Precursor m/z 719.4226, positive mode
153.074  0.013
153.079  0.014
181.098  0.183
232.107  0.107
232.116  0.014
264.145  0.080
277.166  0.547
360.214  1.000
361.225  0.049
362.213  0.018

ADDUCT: [2M+H]+
FORMULA: C17H25N7O2
PRECURSOR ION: C34H51N14O4+
FRAGMENTS: 360.214 C17H26N7O2+; 277.166 C14H21N4O2+; 181.098 C9H13N2O2+
RDBE: 9
SMILES: CCN1C(=O)CC(C(=O)NCCn2cnnc2C)C1c1cnn(C)c1C
INSTRUMENT: Bruker timsTOF Pro 2
COLLISION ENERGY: 40 eV
CCS: 267.7
